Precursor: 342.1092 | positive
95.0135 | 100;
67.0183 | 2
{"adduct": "[M+H]+", "candidate_formulas": "C17H15N3O5 (+2.2 ppm), C20H20ClNS (+4.2 ppm), C12H15F4N3O4 (+6.0 ppm), C13H21ClFNO6 (-6.5 ppm); 78 CHNOPSFCl formulas within 10 ppm", "formula": "C17H15N3O5", "rdbe": "12", "smiles": "COC(=O)c1ccc(-c2noc(C(C)NC(=O)c3ccoc3)n2)cc1", "instrument": "Bruker timsTOF Pro 2", "collision_energy": "60 eV", "ccs": "183.6"}
